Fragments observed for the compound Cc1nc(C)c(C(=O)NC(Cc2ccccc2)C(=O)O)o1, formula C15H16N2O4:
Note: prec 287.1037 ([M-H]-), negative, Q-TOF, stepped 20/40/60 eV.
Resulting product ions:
# Minor
82.030 [C4H4NO-], 103.056 [C8H7-], 116.051 [C8H6N-], 118.066 [C8H8N-]
# Moderate
91.055 [C7H7-], 146.061 [C9H8NO-], 147.046 [C9H7O2-], 151.051 [C7H7N2O2-], 152.059 [C7H8N2O2-], 243.114 [C14H15N2O2-]
# Major
96.046 [C5H6NO-], 287.104 [C15H15N2O4-]
CCS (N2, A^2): 170.5
